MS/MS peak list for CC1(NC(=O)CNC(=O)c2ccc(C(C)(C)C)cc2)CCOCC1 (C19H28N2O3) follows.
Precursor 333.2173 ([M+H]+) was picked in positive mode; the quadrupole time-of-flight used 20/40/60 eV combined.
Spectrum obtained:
Tall [>30%]:
161.097, 218.118
Medium [5-30%]:
91.055, 105.071, 116.108, 118.079, 146.073, 235.144
Short [<5%]:
99.081, 133.102, 333.217
CCS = 194.1
